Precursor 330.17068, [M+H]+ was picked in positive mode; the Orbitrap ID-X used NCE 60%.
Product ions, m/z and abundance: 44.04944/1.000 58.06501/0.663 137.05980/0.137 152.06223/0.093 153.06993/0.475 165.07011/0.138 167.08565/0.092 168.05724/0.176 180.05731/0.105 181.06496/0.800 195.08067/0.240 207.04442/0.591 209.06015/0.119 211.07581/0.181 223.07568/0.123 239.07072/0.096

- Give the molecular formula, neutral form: C19H23NO4
- Best-matching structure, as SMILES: COC1=CC2C3Cc4ccc(OC)c(O)c4C2(CCN3C)CC1=O
- Name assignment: Sinomenine
